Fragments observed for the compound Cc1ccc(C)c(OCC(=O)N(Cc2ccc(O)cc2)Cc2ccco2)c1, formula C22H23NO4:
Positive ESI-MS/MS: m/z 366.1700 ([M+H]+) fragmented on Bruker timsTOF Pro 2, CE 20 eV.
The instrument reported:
{"ms2": [[260.1290, 100.0, "C15H18NO3+"], [192.1028, 90.3, "C11H14NO2+"], [107.0500, 61.6, "C7H7O+"], [81.0347, 47.7, "C5H5O+"], [163.0762, 19.6, "C10H11O2+"], [366.1707, 11.4, "C22H24NO4+"], [135.0817, 4.7, "C9H11O+"], [204.1027, 3.6, "C12H14NO2+"]]}
Ion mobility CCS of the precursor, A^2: 192.3
